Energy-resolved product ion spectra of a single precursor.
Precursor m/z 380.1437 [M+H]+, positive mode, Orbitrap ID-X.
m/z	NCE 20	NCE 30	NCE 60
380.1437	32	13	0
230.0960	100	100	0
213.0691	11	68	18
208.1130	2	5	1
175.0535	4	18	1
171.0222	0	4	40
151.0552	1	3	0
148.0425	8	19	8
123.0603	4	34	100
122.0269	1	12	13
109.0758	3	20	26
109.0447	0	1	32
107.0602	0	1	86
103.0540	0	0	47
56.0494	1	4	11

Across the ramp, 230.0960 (C9H16N3O2S+) is the base peak at the low end and 123.0603 (C8H8F+) at the high end.
Determine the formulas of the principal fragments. 230.0960 C9H16N3O2S+; 213.0691 C9H13N2O2S+; 175.0535 C6H11N2O2S+; 171.0222 C6H7N2O2S+; 148.0425 C5H10NO2S+; 123.0603 C8H8F+; 122.0269 C3H8NO2S+; 109.0758 C6H9N2+. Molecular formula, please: C18H22FN3O3S. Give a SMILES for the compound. Cn1cc(C2CS(=O)(=O)CCCN2C(=O)CCc2ccccc2F)cn1.
